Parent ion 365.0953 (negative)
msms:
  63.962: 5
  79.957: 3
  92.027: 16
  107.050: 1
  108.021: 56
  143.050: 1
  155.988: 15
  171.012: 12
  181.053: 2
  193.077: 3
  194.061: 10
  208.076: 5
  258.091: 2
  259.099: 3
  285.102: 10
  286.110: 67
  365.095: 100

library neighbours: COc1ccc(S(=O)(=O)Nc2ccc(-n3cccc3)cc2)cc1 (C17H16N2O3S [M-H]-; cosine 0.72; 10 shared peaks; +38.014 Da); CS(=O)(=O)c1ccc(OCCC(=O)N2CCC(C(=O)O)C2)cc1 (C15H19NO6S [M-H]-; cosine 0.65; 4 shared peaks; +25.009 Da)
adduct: [M-H]-
neutral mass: 366.1038
formula: C20H18N2O3S
fragments: 171.012 C7H7O3S-, 155.988 C6H4O3S-, 92.027 C6H4O-
rdbe: 13
groups: methoxy, aniline nitrogen, sulfonamide, benzene ring, pyridine
smiles: COc1ccc(S(=O)(=O)Nc2ccccc2C=Cc2ccncc2)cc1
instrument: Orbitrap ID-X, MSn scans merged into one pseudo-MS2
collision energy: NCE 20/40/45/60 merged
